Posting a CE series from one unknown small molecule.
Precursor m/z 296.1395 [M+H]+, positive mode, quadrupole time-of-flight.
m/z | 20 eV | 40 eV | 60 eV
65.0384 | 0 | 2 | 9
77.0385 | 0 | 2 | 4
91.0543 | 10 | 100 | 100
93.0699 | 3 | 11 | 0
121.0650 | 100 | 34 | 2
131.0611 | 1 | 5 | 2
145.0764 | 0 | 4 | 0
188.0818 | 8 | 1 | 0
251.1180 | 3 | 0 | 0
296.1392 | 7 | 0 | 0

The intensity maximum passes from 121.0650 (C8H9O+) at low energy to 91.0543 (C7H7+) at high energy.
Q: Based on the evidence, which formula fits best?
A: C17H17N3O2
Q: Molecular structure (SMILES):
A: COc1ccccc1CNC(=O)Cn1ncc2ccccc21
